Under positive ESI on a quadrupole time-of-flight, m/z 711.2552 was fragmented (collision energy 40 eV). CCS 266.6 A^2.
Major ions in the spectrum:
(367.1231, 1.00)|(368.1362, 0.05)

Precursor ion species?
[2M+Na]+
Formula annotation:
C19H18F2N2O2
The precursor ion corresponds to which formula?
C38H36F4N4NaO4+
